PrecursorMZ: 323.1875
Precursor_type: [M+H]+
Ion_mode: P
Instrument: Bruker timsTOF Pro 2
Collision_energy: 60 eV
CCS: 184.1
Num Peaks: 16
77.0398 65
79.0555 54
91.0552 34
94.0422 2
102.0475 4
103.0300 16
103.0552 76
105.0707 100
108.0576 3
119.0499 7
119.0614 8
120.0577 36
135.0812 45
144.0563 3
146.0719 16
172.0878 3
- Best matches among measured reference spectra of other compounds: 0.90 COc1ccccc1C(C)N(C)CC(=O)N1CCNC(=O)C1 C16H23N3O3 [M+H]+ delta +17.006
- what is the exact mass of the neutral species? 322.1794
- what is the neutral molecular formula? C19H22N4O
- Which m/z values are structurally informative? 91.0552 = benzyl/tropylium; 77.0398 = phenyl
- Structural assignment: COc1ccc(CCN2CCN(c3cc(C#N)ccn3)CC2)cc1
